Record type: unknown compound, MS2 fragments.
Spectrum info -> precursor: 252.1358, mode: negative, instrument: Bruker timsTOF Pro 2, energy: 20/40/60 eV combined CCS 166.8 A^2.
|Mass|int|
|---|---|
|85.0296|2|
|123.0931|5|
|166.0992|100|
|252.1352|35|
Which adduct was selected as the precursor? [M-H]-
Anyone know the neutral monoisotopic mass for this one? 253.1426
Molecular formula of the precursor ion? C12H18N3O3-
Can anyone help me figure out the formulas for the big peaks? 166.0992 C8H12N3O-, 123.0931 C7H11N2-
Can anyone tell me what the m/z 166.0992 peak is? C8H12N3O-
Lost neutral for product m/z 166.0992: C4H6O2
Chemical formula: C12H19N3O3
Anyone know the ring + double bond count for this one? 5
What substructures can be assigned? carboxylic acid, amide, pyrazole
Proposed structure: CC(CNC(=O)c1cc(C(C)(C)C)n[nH]1)C(=O)O
